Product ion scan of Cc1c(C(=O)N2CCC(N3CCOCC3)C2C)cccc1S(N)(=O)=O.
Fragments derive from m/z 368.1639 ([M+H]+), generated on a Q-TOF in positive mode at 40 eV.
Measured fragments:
200.0192 = 0.06, 198.0227 = 1.00 = C8H8NO3S+, 182.9929 = 0.02, 180.9961 = 0.25 = C8H5O3S+, 154.1234 = 0.04 = C9H16NO+, 153.0008 = 0.06 = C7H5O2S+
133.0290 = 0.03, 123.0445 = 0.03, 122.0602 = 0.03 = C7H8NO+, 117.0343 = 0.11 = C8H5O+, 89.0390 = 0.03 = C7H5+
Collision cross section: 190.6
